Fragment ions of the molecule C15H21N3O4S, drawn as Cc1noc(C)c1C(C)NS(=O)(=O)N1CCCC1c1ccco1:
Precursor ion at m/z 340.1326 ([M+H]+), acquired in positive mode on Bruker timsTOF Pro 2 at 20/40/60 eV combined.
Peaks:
idx,m/z,RA (%)
1,68.0497,7.1
2,70.0655,17.0
3,77.0389,7.6
4,82.0654,51.5
5,95.0498,17.3
6,98.0608,8.5
7,103.0550,8.9
8,109.0406,9.2
9,121.0653,16.1
10,124.0638,17.9
11,124.0766,90.5
12,136.0764,27.9
13,138.0922,25.4
14,149.0386,100.0
15,175.0542,25.2
16,203.0490,68.1
17,243.0801,14.1
18,340.1324,33.0
